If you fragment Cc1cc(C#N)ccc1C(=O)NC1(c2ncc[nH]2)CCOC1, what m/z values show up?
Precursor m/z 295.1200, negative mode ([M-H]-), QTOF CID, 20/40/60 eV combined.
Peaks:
#mass/charge;RA
107.0622;12.7
116.0504;4.4
135.0564;35.0
159.0564;100.0
295.1209;7.2
